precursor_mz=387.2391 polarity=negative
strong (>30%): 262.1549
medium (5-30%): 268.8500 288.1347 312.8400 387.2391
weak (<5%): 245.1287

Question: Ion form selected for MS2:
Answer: [M-H]-
Question: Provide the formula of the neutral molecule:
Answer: C21H32N4O3
Question: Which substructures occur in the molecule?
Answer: amide, urea, benzene ring
Question: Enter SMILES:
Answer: CC(C)(C)C(=O)Nc1ccc(C(=O)NCCNC(=O)NC2CCCCC2)cc1
Question: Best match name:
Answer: N-(2-(3-cyclohexylureido)ethyl)-4-pivalamidobenzamide
Question: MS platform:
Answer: Orbitrap ID-X
Question: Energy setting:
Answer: 30% (normalized)
